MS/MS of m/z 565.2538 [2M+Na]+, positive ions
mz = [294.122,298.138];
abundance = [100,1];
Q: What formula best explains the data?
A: C15H17N3O2
Q: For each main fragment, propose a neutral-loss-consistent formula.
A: 294.122 C15H17N3NaO2+
Q: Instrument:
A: Bruker timsTOF Pro 2
Q: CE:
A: 20 eV
Q: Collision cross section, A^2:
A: 238.6
